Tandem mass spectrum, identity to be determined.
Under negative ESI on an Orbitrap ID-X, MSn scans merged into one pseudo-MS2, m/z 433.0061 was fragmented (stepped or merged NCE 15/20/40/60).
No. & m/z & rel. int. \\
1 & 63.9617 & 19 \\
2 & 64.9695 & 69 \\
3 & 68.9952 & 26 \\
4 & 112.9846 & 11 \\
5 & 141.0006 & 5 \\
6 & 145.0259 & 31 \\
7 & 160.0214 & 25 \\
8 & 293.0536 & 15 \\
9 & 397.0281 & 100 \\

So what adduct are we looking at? [M+Cl]-. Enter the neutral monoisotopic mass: 398.0371. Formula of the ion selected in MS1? C17H13ClF3N2O2S2-. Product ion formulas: 397.0281 C17H12F3N2O2S2-, 68.9952 CF3-. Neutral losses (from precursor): ClH (hydrogen chloride) to 397.0281. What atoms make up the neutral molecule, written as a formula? C17H13F3N2O2S2. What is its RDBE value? 11. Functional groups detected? sulfonamide, benzene ring, pyridine, thiophene, trifluoromethyl. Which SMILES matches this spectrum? O=S(=O)(NCc1ccnc(-c2ccsc2)c1)c1ccccc1C(F)(F)F.
